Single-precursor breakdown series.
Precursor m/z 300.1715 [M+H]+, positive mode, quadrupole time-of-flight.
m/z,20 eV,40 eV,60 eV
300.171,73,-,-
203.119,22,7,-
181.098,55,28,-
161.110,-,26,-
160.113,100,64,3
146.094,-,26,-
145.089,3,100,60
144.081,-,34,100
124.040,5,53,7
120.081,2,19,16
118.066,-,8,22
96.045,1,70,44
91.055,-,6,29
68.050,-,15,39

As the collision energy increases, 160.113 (C11H14N+) gives way to 144.081 (C10H10N+) as the dominant ion.
- What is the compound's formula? C17H21N3O2
- Report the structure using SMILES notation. C1C(C)N(C(=O)c2oc(C)nc2C)Cc2ccccc2N1C
- Library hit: 4-(2,4-dimethyl-1,3-oxazole-5-carbonyl)-1,3-dimethyl-2,3,4,5-tetrahydro-1H-1,4-benzodiazepine
